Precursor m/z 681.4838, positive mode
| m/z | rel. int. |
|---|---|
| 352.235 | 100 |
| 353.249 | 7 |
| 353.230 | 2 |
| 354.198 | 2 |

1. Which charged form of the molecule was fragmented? [2M+Na]+
2. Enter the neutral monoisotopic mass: 329.2467
3. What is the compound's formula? C20H31N3O
4. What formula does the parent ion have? C40H62N6NaO2+
5. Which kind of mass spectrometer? Bruker timsTOF Pro 2
6. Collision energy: 20 eV
7. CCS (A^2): 268.4
